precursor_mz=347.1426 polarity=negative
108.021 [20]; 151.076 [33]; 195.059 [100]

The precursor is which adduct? [M-H]-
What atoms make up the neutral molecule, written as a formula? C18H24N2O3S
Assign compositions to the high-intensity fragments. 195.059 C9H11N2OS-, 151.076 C9H11O2-, 108.021 C6H4O2-
Q: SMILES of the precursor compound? c1cc(OCCSc2nc(=O)c(CC)c(C)[nH]2)ccc1OC(C)C
Which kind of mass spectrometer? Orbitrap ID-X
Which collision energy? 20% (normalized)
